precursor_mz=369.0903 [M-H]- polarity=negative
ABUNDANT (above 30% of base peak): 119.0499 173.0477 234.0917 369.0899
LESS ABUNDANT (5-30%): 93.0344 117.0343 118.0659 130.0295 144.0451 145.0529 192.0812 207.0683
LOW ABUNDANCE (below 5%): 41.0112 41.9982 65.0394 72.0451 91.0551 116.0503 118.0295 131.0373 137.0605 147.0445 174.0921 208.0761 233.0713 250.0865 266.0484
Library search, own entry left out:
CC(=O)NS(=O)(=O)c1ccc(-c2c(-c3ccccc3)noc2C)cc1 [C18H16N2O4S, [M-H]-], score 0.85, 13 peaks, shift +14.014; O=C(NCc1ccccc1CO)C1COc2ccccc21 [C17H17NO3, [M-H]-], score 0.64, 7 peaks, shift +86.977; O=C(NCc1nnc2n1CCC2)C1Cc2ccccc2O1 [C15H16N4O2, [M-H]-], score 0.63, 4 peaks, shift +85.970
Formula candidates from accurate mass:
C20H19FN2S2 (+0.6 ppm), C19H18N2O4S (-3.1 ppm), C17H12F2N6O2 (-3.8 ppm); 70 CHNOPSFCl formulas within 5 ppm
Chemical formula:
C19H18N2O4S
Fragment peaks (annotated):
234.0917 C16H12NO-; 192.0812 C14H10N-; 145.0529 C9H7NO-; 144.0451 C9H6NO-; 118.0659 C8H8N-; 72.0451 C3H6NO-; 41.9982 CNO-
What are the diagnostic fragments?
41.9982 = cyanate
Classification:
Benzene and substituted derivatives / Benzenesulfonamides
Assigned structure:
CCC(=O)NS(=O)(=O)c1ccc(-c2c(-c3ccccc3)noc2C)cc1
Compound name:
Parecoxib
Instrument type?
Orbitrap ID-X, MSn scans merged into one pseudo-MS2
Energy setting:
merged NCE 20/40/45/60
